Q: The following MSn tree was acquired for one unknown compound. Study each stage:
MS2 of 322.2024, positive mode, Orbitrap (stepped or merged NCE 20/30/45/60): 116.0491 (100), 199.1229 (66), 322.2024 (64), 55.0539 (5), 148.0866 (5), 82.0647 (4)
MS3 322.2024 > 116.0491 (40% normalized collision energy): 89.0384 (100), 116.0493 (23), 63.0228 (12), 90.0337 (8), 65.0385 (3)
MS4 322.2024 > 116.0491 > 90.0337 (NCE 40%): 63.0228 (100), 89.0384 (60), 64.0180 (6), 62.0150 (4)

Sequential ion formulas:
C19H24N5+ -(C11H18N4)-> C8H6N+ -(C2H2)-> C6H4N+
{"adduct": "[M+H]+", "formula": "C19H23N5", "smiles": "Cc1cnc(N(C)C2CCCN(Cc3cccc(C#N)c3)C2)nc1"}
